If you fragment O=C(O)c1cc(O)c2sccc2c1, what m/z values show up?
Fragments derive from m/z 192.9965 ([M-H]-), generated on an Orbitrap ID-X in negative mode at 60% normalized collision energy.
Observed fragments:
- +++ (over 30%): 80.9799 / 120.0033 [C7H4S-] / 121.0111 [C7H5S-] / 149.0059 [C8H5OS-]
- ++ (5 to 30%): 56.9799 / 89.0391 / 117.0341 / 118.9955 [C7H3S-] / 147.9980 [C8H4OS-]
- + (up to 5%): 49.0079 / 75.0235 / 146.9902 [C8H3OS-]
